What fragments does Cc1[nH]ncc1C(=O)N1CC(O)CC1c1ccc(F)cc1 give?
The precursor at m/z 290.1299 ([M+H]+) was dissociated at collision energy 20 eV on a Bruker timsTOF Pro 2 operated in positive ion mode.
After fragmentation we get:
weak, up to 5%	147.0616 / 194.0927 / 272.1207
medium, 5 to 30%	164.0873 / 168.0768
strong, over 30%	109.0400 / 290.1305
CCS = 164.4
